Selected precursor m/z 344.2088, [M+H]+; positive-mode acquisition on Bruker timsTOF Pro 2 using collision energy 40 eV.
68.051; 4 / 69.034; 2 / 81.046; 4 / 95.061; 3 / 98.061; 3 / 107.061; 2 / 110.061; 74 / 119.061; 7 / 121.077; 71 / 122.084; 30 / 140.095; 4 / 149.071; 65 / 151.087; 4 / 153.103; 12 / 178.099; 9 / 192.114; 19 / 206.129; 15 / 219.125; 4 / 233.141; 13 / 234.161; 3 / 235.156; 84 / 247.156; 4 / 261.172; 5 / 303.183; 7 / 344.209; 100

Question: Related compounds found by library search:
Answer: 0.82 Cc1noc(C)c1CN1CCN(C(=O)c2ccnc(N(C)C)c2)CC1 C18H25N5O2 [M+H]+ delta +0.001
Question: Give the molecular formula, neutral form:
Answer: C18H25N5O2
Question: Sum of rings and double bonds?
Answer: 9
Question: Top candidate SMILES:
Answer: n1oc(C)c(CN2CCN(C(=O)C3CCCc4nccn43)CC2)c1C
